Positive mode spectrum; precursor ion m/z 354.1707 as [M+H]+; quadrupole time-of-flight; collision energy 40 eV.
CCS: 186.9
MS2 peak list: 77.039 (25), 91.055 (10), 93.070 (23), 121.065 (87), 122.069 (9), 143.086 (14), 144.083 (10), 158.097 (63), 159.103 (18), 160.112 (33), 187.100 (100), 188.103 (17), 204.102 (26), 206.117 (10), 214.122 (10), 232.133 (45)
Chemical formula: C21H23NO4
Structure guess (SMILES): C1CN(C(=O)C(C)Oc2ccccc2)CCC1(C(=O)O)c1ccccc1
